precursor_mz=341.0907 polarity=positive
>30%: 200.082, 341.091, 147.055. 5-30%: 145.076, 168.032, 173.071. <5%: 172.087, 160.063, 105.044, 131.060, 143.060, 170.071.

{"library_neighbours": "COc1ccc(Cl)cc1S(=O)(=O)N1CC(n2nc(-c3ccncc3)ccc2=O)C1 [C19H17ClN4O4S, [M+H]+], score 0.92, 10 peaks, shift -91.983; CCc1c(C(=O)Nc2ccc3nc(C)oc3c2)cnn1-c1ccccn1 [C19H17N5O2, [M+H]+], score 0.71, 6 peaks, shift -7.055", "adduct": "[M+H]+", "formula": "C16H13ClN6O", "smiles": "O=c1ccc(-c2ccncc2)nn1C1CN(c2ncc(Cl)cn2)C1", "instrument": "Orbitrap ID-X", "collision_energy": "NCE 20/30/60 merged"}
